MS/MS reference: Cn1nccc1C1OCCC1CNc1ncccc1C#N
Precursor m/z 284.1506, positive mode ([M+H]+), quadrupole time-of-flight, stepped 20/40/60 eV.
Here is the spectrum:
78.034 | 6.2; 94.066 | 3.9; 95.061 | 3.3; 103.029 | 12.8; 105.045 | 16.0; 121.077 | 5.1; 122.084 | 7.8; 123.092 | 8.4; 132.056 | 62.9; 135.092 | 5.6; 153.103 | 100.0; 165.103 | 10.5
